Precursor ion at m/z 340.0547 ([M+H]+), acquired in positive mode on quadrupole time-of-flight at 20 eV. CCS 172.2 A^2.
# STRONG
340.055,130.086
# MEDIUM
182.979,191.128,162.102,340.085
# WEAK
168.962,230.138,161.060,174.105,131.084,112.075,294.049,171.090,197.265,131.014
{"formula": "C15H18BrNO3", "rdbe": "7", "groups": "carboxylic acid, amide, benzene ring, piperidine, aryl bromide", "smiles": "O=C(O)C1CCN(C(=O)CCc2ccc(Br)cc2)CC1"}
